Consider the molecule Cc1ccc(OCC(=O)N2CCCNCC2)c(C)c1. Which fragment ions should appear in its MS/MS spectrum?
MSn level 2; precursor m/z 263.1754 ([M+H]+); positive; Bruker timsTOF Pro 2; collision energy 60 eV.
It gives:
mass                Relative intensity
135.081             12
107.085             4
107.049             7
105.070             77
103.055             48
101.107             4
99.091              4
99.068              6
91.054              39
82.065              84
79.054              63
77.039              100
70.065              14
69.045              3
68.050              24
67.042              5
CCS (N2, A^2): 158.4
